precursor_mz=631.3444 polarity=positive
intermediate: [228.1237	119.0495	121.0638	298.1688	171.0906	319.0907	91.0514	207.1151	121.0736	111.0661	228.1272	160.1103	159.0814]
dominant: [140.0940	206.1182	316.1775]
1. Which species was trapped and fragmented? [2M+H]+
2. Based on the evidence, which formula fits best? C16H21N5O2
3. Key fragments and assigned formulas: 316.1775 C16H22N5O2+, 206.1182 C12H16NO2+, 140.0940 C5H10N5+
4. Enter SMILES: CC(C)(C(=O)O)C(NCc1nnnn1C1CC1)c1ccccc1
5. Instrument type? Bruker timsTOF Pro 2
6. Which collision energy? 40 eV
7. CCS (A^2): 242.0
